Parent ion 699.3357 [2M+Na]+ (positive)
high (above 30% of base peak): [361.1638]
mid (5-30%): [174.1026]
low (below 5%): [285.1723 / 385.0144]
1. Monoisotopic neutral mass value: 338.1743
2. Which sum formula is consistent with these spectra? C19H22N4O2
3. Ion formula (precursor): C38H44N8NaO4+
4. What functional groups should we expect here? alcohol; urea; benzene ring; pyrimidine
5. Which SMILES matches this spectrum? O=C(NCCc1cnc(C2CC2)nc1)NC1c2ccccc2CC1O
6. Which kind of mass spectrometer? Bruker timsTOF Pro 2
7. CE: stepped 20/40/60 eV
8. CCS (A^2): 255.1
